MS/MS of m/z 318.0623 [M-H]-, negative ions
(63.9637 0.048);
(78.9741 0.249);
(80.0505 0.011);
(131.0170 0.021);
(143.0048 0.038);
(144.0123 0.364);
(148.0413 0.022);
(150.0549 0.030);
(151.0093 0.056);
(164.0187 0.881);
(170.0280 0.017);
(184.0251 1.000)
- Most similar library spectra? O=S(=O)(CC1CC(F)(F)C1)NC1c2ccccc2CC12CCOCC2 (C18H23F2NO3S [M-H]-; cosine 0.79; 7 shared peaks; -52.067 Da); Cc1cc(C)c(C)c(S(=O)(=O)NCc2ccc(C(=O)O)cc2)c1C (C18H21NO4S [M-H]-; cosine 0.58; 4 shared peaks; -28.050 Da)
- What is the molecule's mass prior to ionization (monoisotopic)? 319.0690
- Formula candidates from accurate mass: C13H15F2NO4S (+1.9 ppm), C10H20Cl2FN3OS (+2.4 ppm), C8H10F5N5O3 (-2.5 ppm), C7H16Cl2FN7O2 (-9.7 ppm); 67 CHNOPSFCl formulas within 10 ppm
- What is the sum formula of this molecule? C13H15F2NO4S
- Label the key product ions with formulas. 184.0251 C5H8F2NO2S-, 164.0187 C5H7FNO2S-, 144.0123 C5H6NO2S-
- Annotation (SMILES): O=C(O)c1cccc(CNS(=O)(=O)CC2CC(F)(F)C2)c1
- Instrument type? Bruker timsTOF Pro 2
- Collision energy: 40 eV
- Collision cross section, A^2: 165.7
